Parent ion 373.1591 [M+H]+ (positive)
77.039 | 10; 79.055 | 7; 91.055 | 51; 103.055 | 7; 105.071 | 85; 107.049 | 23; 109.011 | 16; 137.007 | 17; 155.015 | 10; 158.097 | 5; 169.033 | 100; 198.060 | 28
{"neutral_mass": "372.1508", "candidate_formulas": "C28H20O (+1.1 ppm), C20H24N2O3S (+2.8 ppm), C9H21F5N6O4 (-7.0 ppm), C14H29FN2O4S2 (-9.3 ppm), C18H23F3N2OS (+9.4 ppm); 93 CHNOPSFCl formulas within 10 ppm", "formula": "C20H24N2O3S", "precursor_ion": "C20H25N2O3S+", "smiles": "Cc1ccccc1CC(C)NC(=O)N1CCS(=O)(=O)c2ccccc2C1", "name": "N-[1-(2-methylphenyl)propan-2-yl]-1,1-dioxo-2,3,4,5-tetrahydro-1lambda6,4-benzothiazepine-4-carboxamide", "instrument": "Bruker timsTOF Pro 2", "collision_energy": "60 eV", "ccs": "179.1"}
